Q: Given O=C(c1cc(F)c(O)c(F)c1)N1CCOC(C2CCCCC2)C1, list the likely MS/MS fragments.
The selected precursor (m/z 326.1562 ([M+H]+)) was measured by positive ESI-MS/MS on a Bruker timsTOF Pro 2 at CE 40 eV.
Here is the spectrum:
strong (>30%): 157.0099
medium (5-30%): 129.0151 170.1540 201.0362
weak (<5%): 67.0550 74.0606 101.0200 109.1015
